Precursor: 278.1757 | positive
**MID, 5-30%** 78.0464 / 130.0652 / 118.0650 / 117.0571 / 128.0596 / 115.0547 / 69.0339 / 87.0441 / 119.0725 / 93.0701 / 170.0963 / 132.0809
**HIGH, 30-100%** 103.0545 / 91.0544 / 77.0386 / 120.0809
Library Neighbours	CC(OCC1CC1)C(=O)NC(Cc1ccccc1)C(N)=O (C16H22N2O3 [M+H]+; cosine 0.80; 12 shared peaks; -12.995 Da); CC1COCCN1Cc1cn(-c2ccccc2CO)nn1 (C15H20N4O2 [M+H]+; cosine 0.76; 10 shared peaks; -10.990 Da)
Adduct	[M+H]+
Formula	C16H23NO3
Fragments	120.0809 C8H10N+, 103.0545 C8H7+, 91.0544 C7H7+, 78.0464 C6H6+, 77.0386 C6H5+
Rdbe	6
Smiles	CC1(C)COC(c2ccccc2)CN1CCCC(=O)O
Instrument	Bruker timsTOF Pro 2
Collision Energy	60 eV
Ccs	165.1
